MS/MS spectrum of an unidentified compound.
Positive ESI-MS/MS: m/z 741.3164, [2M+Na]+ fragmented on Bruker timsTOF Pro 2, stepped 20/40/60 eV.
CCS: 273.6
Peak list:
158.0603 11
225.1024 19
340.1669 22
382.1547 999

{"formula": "C19H22FN3O3", "smiles": "O=C(C1CC(F)CN1Cc1ncc(-c2ccccc2)o1)N1CCOCC1"}
